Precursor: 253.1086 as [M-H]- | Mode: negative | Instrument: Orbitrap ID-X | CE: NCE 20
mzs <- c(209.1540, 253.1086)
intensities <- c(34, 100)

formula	C14H14N4O
precursor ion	C14H13N4O-
